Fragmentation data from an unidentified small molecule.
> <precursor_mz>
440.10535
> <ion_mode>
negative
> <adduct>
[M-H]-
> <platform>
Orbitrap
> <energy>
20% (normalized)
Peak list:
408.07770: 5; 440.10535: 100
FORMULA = C19H24ClN3O5S
SMILES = COc1cc(OC)c(NC(=O)c2[nH]c(C)c(S(=O)(=O)N3CCCC3)c2C)cc1Cl
NAME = N-(5-CHLORO-2,4-DIMETHOXYPHENYL)-3,5-DIMETHYL-4-(PYRROLIDINE-1-SULFONYL)-1H-PYRROLE-2-CARBOXAMIDE
